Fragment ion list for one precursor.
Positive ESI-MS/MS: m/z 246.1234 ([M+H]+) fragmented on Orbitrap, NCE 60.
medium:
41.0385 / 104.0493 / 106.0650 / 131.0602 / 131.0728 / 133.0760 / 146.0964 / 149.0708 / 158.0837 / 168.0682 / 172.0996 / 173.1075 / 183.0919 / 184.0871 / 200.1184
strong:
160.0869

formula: C13H15N3O2
smiles: Cc1cc(C)c2c(C3CC3)nn(CC(=O)O)c2n1
